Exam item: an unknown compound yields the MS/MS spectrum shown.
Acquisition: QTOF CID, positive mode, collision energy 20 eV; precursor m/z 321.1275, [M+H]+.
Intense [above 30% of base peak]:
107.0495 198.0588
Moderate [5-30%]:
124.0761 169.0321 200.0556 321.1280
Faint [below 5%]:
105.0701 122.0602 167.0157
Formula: C16H20N2O3S
Smiles: CNS(=O)(=O)c1cccc(C(C)NCc2cccc(O)c2)c1
